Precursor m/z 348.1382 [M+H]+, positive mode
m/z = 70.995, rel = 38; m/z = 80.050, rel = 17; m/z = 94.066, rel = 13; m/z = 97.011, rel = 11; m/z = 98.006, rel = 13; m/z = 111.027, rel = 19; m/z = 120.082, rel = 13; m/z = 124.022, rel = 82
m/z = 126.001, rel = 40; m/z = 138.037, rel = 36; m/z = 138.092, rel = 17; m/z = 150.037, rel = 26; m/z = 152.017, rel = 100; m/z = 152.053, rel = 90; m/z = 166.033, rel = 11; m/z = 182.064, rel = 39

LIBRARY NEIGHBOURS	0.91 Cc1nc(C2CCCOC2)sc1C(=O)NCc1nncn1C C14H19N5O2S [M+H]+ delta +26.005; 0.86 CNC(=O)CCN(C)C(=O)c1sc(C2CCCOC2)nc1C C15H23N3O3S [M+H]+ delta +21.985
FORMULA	C17H21N3O3S
FRAGMENTS	182.064 C9H12NOS+, 152.053 C8H10NS+, 152.017 C7H6NOS+, 126.001 C5H4NOS+, 124.022 C6H6NS+
GROUPS	amide, pyridine, thiazole
SMILES	Cc1nc(C2CCCOC2)sc1C(=O)N(C)Cc1cccc(=O)[nH]1
NAME	N,4-dimethyl-2-(oxan-3-yl)-N-[(6-oxo-1,6-dihydropyridin-2-yl)methyl]-1,3-thiazole-5-carboxamide
INSTRUMENT	Bruker timsTOF Pro 2
COLLISION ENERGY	60 eV
CCS	188.0
